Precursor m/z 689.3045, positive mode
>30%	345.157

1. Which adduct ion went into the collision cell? [2M+H]+
2. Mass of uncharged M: 344.1485
3. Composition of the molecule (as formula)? C17H20N4O4
4. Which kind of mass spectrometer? Bruker timsTOF Pro 2
5. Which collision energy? 20 eV
6. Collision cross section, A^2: 264.7
